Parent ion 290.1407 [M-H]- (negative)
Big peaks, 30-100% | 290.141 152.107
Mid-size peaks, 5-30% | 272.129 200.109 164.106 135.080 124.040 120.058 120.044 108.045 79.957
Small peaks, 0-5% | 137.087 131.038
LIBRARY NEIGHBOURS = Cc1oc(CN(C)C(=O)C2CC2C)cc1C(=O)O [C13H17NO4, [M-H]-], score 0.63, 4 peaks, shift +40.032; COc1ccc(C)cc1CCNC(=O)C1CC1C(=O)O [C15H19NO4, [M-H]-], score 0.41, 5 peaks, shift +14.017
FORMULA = C16H21NO4
FRAGMENTS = 200.109 C13H14NO-, 152.107 C9H14NO-, 135.080 C9H11O-, 120.058 C8H8O-, 108.045 C6H6NO-
SMILES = CC1(C)Cc2occc2CN(C(=O)C2CC(C(=O)O)C2)C1
INSTRUMENT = Bruker timsTOF Pro 2
COLLISION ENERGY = 40 eV
CCS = 190.9
